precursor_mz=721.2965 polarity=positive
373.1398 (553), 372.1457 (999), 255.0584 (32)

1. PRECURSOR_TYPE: [2M+Na]+
2. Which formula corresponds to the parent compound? C19H19N5O2
3. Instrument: Bruker timsTOF Pro 2
4. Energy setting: 20/40/60 eV combined
5. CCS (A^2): 261.4
